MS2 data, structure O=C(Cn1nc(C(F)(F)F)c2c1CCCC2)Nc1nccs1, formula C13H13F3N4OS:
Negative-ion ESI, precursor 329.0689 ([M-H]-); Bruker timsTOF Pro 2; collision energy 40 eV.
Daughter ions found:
m/z 65.015 intensiteit 5, m/z 68.996 intensiteit 9 (CF3-), m/z 71.991 intensiteit 5, m/z 99.003 intensiteit 100 (C3H3N2S-), m/z 143.061 intensiteit 10 (C9H7N2-), m/z 159.056 intensiteit 20 (C9H7N2O-), m/z 163.067 intensiteit 7, m/z 169.059 intensiteit 10 (C8H7F2N2-), m/z 189.065 intensiteit 34 (C8H8F3N2-), m/z 229.060 intensiteit 21 (C10H8F3N2O-), m/z 271.082 intensiteit 46, m/z 329.069 intensiteit 6 (C13H12F3N4OS-)
CCS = 172.1
